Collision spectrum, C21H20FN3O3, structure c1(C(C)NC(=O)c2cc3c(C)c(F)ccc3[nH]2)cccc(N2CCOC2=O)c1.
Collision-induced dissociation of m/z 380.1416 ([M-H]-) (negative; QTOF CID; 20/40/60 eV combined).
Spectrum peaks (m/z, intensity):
DOMINANT	148.0563, 380.1408
INTERMEDIATE	334.1316, 336.1502
MINOR	144.0820, 147.0493, 162.0549
Collision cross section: 203.4
